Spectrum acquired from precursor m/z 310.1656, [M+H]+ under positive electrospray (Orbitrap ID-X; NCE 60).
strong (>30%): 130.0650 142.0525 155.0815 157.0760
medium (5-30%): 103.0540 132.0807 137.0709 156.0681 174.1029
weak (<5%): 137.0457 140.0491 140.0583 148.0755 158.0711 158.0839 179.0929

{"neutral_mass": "309.1590", "precursor_ion": "C17H20N5O+", "fragments": "157.0760 C10H9N2+, 142.0525 C9H6N2+, 130.0650 C9H8N+", "diagnostic_ions": "130.0650 = indolylmethyl (quinolinium)", "formula": "C17H19N5O", "rdbe": "11", "groups": "amide, benzene ring, indole, pyrazole", "smiles": "Cc1[nH]c2ccccc2c1C=NNC(=O)c1cc(C(C)C)[nH]n1"}
